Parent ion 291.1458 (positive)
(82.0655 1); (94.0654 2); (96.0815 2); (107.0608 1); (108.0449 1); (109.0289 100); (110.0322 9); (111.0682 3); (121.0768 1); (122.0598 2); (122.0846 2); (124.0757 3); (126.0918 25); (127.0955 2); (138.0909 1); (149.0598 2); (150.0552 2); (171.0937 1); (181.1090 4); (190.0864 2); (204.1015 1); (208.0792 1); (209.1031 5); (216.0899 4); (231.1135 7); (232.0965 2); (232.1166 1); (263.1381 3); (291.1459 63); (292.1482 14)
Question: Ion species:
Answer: [M+H]+
Question: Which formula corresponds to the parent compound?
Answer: C14H18N4O3
Question: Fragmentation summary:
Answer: 209.1031 C9H13N4O2+, 181.1090 C8H13N4O+, 126.0918 C7H12NO+, 109.0289 C6H5O2+
Question: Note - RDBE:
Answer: 8
Question: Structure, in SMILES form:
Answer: COC1CN(C(=O)c2coc(C)c2)CC1c1cn(C)nn1
Question: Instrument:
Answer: Bruker timsTOF Pro 2
Question: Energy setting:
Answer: 20 eV
Question: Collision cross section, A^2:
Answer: 165.6
